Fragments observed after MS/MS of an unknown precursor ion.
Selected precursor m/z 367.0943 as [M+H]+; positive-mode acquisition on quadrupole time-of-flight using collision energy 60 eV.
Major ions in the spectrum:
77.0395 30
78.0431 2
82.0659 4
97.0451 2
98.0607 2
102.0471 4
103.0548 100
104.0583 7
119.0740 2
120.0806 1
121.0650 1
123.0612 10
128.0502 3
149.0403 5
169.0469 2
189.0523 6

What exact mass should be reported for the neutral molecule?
366.0861
Ion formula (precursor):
C14H18F3N2O4S+
Main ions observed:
189.0523 C9H8F3O+, 103.0548 C8H7+, 82.0659 C5H8N+
Annotation, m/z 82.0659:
C5H8N+
To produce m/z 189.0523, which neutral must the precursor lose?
C5H10N2O3S
Q: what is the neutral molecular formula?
C14H17F3N2O4S
Determine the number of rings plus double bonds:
6
Can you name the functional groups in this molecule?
amide; sulfonamide; benzene ring; trifluoromethyl
Structural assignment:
CN1CCC(C(=O)NCCc2ccccc2OC(F)(F)F)S1(=O)=O
